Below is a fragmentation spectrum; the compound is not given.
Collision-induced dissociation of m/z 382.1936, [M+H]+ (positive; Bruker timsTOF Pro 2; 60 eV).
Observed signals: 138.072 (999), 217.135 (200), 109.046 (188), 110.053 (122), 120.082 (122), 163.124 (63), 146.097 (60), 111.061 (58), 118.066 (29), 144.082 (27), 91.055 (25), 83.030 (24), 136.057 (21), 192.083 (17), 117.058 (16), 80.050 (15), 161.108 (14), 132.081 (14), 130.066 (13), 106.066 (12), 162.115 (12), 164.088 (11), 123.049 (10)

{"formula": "C22H24FN3O2", "smiles": "Cc1cc(N2CC(C(=O)N3CCC(c4ccncc4)CC3)CC2=O)ccc1F"}
